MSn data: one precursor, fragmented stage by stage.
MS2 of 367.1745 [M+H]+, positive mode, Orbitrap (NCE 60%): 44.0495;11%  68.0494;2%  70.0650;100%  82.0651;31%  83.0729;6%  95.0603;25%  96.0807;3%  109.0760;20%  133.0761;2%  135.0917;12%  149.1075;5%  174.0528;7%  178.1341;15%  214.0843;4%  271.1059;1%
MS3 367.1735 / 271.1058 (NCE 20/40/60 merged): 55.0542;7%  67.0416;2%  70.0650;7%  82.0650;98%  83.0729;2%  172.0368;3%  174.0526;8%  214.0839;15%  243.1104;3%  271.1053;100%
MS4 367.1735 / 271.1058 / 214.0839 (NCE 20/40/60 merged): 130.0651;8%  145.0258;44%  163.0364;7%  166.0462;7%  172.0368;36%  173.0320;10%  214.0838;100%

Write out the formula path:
C18H22F3N4O+, minus C5H8N2 gives C13H14F3N2O+, minus C2H3NO gives C11H11F3N+
What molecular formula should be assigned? C18H21F3N4O. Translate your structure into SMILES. Cn1nccc1C1CCCN(CC(=O)Nc2cccc(C(F)(F)F)c2)C1.
